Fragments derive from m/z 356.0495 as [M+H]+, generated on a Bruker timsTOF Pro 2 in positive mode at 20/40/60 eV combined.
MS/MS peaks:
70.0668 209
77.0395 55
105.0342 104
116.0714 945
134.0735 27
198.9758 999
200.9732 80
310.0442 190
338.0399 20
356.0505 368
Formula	C15H18BrNO4
Smiles	COc1ccc(CCC(=O)N2CCCC2C(=O)O)cc1Br
